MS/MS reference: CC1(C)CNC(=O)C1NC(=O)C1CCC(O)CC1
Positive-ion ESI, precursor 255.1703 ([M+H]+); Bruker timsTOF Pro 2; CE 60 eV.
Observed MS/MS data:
m/z = 72.0813 int = 24 ann = C4H10N+; m/z = 77.0391 int = 26 ann = C6H5+; m/z = 79.0547 int = 84 ann = C6H7+; m/z = 81.0704 int = 100 ann = C6H9+; m/z = 111.0923 int = 2 ann = C6H11N2+
